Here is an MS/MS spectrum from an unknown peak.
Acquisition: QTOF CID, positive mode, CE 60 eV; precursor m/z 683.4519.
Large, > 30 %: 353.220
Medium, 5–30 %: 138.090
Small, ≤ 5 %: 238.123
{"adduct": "[2M+Na]+", "formula": "C20H30N2O2", "groups": "alcohol, urea, benzene ring", "smiles": "Cc1cccc(C2(CNC(=O)N(C)CC3CC(O)C3)CCCC2)c1", "name": "3-[(3-hydroxycyclobutyl)methyl]-3-methyl-1-{[1-(3-methylphenyl)cyclopentyl]methyl}urea"}
